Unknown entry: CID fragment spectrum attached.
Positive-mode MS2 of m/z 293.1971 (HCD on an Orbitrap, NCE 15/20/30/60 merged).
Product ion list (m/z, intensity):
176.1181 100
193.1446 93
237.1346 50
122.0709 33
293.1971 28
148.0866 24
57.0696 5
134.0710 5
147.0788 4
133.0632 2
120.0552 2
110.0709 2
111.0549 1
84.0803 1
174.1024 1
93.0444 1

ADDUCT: [M+H]+
NEUTRAL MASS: 292.1899
FORMULA: C15H24N4O2
GROUPS: aniline nitrogen; carbamate; pyridine; piperidine
SMILES: CC(C)(C)OC(=O)NC1CCCN(c2ncccc2N)C1
